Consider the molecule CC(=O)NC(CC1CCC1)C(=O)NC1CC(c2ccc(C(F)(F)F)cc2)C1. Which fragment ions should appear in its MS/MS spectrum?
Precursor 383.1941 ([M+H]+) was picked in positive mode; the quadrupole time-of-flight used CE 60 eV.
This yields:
large (>30%): m/z 98.097 / 159.046
medium (5-30%): m/z 81.071 / 130.078 / 164.044 / 179.068 / 199.074
small (<5%): m/z 79.055 / 109.046 / 129.070 / 177.052
